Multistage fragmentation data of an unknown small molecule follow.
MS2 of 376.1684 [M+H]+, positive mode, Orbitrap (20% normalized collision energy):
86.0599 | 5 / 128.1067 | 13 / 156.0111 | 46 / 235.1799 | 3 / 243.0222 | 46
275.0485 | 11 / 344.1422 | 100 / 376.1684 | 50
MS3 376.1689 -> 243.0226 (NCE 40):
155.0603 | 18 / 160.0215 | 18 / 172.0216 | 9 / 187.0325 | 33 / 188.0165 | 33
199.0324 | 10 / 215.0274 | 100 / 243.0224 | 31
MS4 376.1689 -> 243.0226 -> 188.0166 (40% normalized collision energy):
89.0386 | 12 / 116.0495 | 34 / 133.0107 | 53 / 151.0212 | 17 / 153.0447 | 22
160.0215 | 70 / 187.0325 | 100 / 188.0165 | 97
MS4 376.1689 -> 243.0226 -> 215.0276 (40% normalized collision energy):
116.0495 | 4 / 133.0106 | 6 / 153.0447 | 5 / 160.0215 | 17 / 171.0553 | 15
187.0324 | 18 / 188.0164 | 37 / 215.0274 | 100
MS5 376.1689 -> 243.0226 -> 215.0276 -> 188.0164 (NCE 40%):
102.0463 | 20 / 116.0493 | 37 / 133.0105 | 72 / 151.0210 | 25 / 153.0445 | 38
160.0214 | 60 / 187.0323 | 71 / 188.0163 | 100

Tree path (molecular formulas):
C19H26N3O3S+ -(C7H19NO)-> C12H7N2O2S+ -(C2HNO)-> C10H6NOS+
C19H26N3O3S+ -(C7H19NO)-> C12H7N2O2S+ -(CO)-> C11H7N2OS+ -(CHN)-> C10H6NOS+
Q: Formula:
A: C19H25N3O3S
Q: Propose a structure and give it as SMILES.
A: CCCN(CCC)C(=O)c1ccc(NC(=O)c2scnc2COC)cc1
